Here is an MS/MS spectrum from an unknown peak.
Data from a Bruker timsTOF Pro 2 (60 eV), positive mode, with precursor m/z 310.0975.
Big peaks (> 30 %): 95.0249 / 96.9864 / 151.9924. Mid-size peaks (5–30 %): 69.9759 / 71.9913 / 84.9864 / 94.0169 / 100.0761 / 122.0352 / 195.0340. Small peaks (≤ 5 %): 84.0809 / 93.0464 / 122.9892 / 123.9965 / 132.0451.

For [M+H]+ the neutral molecule weighs 310.0975 - 1.0073 = 309.0902.
The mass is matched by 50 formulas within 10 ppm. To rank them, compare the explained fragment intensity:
C12H15N5O3S +2.1 ppm, 100%
C10H20N3O4PS -3.2 ppm, 99%
C8H14F2N7O2P -4.0 ppm, 97%
C10H17FN3O5P +4.0 ppm, 94%
C9H16FN5O4S -1.6 ppm, 93%
Since C12H15N5O3S explains more fragment intensity than any rival, it was chosen (+2.1 ppm, RDBE 8).
Assigned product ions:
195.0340 C7H7N4OS+, loss of C5H9NO2
151.9924 C5H2N3OS+, loss of C7H14N2O2
100.0761 C5H10NO+, loss of C7H6N4O2S; methylene-morpholinium
96.9864 C3HN2S+, loss of C9H15N3O3
84.9864 C2HN2S+, loss of C10H15N3O3
69.9759 C2NS+, loss of C10H16N4O3
Best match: 2-{methyl[5-(1,2-oxazol-3-yl)-1,3,4-thiadiazol-2-yl]amino}-1-(morpholin-4-yl)ethan-1-one (C12H15N5O3S), SMILES CN(CC(=O)N1CCOCC1)c1nnc(-c2ccon2)s1
